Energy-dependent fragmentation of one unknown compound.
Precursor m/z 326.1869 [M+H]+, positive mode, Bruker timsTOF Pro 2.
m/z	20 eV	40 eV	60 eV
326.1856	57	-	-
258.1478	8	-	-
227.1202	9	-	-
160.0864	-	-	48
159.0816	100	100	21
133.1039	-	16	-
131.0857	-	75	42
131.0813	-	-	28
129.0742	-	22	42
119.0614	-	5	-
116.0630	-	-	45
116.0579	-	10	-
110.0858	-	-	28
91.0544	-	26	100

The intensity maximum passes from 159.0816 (C11H11O+) at low energy to 91.0544 (C7H7+) at high energy.
- Peak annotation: 159.0816 C11H11O+; 133.1039 C10H13+; 131.0857 C10H11+; 116.0630 C9H8+; 110.0858 C6H10N2+; 91.0544 C7H7+
- What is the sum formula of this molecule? C19H23N3O2
- What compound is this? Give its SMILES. COC1CC(c2ncc[nH]2)N(C(=O)c2cccc3c2CCCC3)C1
